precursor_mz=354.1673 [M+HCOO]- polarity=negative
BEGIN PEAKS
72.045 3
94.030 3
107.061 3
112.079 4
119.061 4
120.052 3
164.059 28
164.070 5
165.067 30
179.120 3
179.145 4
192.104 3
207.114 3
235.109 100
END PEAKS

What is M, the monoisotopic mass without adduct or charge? 309.1689
Formulas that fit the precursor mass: C15H23N3O4 (+0.8 ppm), C12H24FN3O5 (-2.9 ppm), C16H24FN3S (+5.2 ppm); 20 CHNOPSFCl formulas within 10 ppm
What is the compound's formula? C15H23N3O4
Assigned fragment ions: 235.109 C12H15N2O3-, 165.067 C8H9N2O2-, 164.070 C9H10NO2-
Proposed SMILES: CCCc1nc(C(=O)N2CCCC(O)(CC(=O)NC)C2)co1
Which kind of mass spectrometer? Bruker timsTOF Pro 2
Collision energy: 40 eV
Collision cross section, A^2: 183.1
